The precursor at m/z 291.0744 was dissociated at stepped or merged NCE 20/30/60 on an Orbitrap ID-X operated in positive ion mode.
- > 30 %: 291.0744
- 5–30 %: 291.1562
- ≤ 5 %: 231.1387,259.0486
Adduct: [M+Na]+
Formula: C15H12N2O3
Class: Isoquinolines and derivatives / Isoquinolones and derivatives
Smiles: COC(=O)c1[nH]c(=O)c2ccccc2c1-c1ccc[nH]1
